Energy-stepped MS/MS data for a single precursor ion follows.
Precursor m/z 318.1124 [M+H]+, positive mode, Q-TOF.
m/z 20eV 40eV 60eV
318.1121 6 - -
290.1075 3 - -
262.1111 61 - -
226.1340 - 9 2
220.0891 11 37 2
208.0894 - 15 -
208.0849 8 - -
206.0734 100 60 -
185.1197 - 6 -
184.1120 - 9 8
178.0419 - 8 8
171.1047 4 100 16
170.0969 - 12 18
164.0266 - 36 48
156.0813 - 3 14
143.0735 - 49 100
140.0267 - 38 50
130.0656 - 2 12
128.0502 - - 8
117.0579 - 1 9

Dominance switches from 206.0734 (C12H13ClN+) to 143.0735 (C10H9N+) across the collision energy range.
Peak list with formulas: 220.0891 C13H15ClN+, 208.0894 C12H15ClN+, 206.0734 C12H13ClN+, 171.1047 C12H13N+, 170.0969 C12H12N+, 164.0266 C9H7ClN+, 156.0813 C11H10N+, 143.0735 C10H9N+
Q: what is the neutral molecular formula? C15H16ClN5O
Please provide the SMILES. Clc1cccc2c1N(C(=O)Cn1cnnn1)CC21CCCC1
